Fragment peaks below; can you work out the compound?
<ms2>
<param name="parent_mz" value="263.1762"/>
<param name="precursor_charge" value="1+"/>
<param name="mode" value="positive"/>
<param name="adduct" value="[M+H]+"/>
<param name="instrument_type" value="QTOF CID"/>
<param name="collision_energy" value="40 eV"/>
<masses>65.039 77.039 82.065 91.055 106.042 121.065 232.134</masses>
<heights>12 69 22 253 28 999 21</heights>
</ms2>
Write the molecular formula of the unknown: C15H22N2O2. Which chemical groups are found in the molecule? amide; methoxy; tertiary amine; benzene ring; piperidine. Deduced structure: CNC(=O)C1CCN(Cc2cccc(OC)c2)CC1.
